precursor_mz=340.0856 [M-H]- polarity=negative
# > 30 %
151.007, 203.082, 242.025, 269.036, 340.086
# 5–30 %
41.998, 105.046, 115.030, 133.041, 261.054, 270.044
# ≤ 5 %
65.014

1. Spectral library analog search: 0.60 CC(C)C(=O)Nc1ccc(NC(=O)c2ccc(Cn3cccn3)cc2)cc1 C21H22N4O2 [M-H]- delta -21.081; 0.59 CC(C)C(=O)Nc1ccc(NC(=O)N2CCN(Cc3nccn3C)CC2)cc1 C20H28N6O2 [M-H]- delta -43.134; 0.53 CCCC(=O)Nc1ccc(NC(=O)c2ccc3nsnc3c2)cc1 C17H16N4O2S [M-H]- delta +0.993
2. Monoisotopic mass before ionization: 341.0931
3. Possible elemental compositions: C18H16ClN3O2 (-0.7 ppm), C16H12FN5O3 (+1.3 ppm), C11H21ClF4NO2P (-1.7 ppm), C12H21Cl2F4NO (-2.2 ppm), C16H20FNO2S2 (+2.7 ppm); 35 CHNOPSFCl formulas within 5 ppm
4. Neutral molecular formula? C18H16ClN3O2
5. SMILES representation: CC(C)C(=O)Nc1ccc(-c2nc(-c3ccc(Cl)cc3)no2)cc1
6. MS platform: Orbitrap ID-X, MSn scans merged into one pseudo-MS2
7. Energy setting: merged NCE 20/40/45/60
